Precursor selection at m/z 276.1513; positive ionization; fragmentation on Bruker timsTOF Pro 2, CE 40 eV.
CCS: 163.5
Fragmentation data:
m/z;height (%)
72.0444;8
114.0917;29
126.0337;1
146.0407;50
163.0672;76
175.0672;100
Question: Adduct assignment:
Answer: [M+H]+
Question: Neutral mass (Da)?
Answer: 275.1434
Question: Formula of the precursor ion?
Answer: C15H19FN3O+
Question: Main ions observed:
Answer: 175.0672 C10H8FN2+, 163.0672 C9H8FN2+, 146.0407 C9H5FN+, 114.0917 C6H12NO+, 72.0444 C3H6NO+
Question: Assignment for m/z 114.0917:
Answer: C6H12NO+
Question: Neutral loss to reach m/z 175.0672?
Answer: C5H11NO
Question: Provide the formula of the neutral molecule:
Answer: C15H18FN3O
Question: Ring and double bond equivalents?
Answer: 8
Question: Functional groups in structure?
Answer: amide, benzene ring, pyridine, aryl fluoride
Question: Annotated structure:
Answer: CCCNC(=O)CCNc1ccc2ccc(F)cc2n1
